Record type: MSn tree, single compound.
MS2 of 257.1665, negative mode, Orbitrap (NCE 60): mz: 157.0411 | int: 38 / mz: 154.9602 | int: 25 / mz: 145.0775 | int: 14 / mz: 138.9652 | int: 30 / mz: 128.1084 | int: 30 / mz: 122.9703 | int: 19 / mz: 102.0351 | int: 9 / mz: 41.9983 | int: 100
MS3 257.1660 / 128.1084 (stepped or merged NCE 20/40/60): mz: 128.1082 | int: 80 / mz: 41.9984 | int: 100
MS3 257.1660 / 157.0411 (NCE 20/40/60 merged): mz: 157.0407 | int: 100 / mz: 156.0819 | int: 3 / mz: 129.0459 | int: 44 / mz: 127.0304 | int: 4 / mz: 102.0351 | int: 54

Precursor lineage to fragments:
C16H21N2O-, minus C9H7N gives C7H14NO-
C16H21N2O-, minus C7H16 gives C9H5N2O-
adduct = [M-H]-
formula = C16H22N2O
smiles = Cc1[nH]c2ccccc2c1NC(=O)CCC(C)(C)C
